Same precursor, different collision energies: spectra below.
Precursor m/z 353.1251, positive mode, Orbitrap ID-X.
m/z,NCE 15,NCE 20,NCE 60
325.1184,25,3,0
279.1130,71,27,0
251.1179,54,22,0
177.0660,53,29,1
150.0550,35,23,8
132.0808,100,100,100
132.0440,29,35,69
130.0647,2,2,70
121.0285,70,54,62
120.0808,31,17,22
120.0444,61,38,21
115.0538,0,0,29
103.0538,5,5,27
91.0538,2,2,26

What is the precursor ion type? [M+H]+
Assign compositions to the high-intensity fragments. 132.0808 C9H10N+, 130.0647 C9H8N+, 120.0808 C8H10N+, 115.0538 C9H7+, 103.0538 C8H7+, 91.0538 C7H7+
State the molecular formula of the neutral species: C18H16N4O4
What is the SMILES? O=C(Cn1nnc2ccccc2c1=O)NC(Cc1ccccc1)C(=O)O
